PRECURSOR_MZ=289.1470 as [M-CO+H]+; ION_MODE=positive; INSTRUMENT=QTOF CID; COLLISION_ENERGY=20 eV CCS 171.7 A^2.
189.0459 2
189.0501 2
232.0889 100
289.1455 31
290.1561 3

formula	C16H17FN4O2
fragments	232.0889 C12H11FN3O+
groups	amide; lactam; benzene ring; piperazine; pyrazole; aryl fluoride
smiles	c1cc(F)ccc1-n1ccc(C(=O)N2CCNC(=O)C2(C)C)n1
